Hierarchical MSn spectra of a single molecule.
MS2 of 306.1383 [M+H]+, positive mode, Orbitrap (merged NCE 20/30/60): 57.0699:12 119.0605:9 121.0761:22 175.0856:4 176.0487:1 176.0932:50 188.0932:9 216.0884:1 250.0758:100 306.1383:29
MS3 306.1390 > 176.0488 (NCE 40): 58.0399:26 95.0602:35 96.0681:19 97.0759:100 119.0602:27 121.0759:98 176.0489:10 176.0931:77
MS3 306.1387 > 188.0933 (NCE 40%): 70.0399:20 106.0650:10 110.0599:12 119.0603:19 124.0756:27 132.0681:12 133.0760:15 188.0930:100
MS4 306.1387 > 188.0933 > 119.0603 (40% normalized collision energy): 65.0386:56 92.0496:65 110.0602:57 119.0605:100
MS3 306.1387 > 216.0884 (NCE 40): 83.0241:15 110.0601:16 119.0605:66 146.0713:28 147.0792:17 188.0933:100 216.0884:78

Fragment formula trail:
C14H20N5OS+ -(C5H10OS)-> C9H10N5+
C14H20N5OS+ -(C4H10S)-> C10H10N5O+
Provide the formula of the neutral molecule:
C14H19N5OS
Candidate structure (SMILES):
Cc1cccc(-c2nc(NC(=O)CSC(C)(C)C)n[nH]2)n1
Can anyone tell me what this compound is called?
2-(tert-butylsulfanyl)-N-[5-(6-methylpyridin-2-yl)-4H-1,2,4-triazol-3-yl]acetamide
